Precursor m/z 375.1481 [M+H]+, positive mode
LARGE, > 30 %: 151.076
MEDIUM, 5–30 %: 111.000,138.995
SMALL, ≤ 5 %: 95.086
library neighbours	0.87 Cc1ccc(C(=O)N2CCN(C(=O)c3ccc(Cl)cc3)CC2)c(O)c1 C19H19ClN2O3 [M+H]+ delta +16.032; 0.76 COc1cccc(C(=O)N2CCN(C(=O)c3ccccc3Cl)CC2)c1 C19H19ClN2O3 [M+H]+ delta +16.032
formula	C20H23ClN2O3
fragments	151.076 C9H11O2+, 138.995 C7H4ClO+, 111.000 C6H4Cl+
smiles	CCc1cc(C(=O)N2CCN(C(=O)c3cccc(Cl)c3)CC2)oc1CC
instrument	Bruker timsTOF Pro 2
collision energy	40 eV
ccs	197.6
